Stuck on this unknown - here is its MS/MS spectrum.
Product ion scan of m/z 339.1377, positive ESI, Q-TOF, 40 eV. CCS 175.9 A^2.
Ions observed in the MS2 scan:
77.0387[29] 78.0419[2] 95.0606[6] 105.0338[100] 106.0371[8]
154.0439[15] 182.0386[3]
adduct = [M+H]+
neutral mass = 338.1300
precursor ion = C16H23N2O4S+
fragments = 105.0338 C7H5O+, 95.0606 C5H7N2+, 77.0387 C6H5+
diagnostic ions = 105.0338 = benzoyl; 77.0387 = phenyl
formula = C16H22N2O4S
rdbe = 7
groups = amide; benzene ring; piperidine
smiles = CCS(=O)(=O)CC(=O)NC1CCN(C(=O)c2ccccc2)CC1
